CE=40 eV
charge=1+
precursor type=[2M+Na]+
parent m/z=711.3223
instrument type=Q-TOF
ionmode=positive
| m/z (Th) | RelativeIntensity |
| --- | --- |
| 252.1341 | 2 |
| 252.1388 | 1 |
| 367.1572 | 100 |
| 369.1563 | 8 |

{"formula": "C18H24N4OS", "precursor_ion": "C36H48N8NaO2S2+", "smiles": "S(c1nncn1C)C(C)C(=O)N1CCCCC1Cc1ccccc1"}
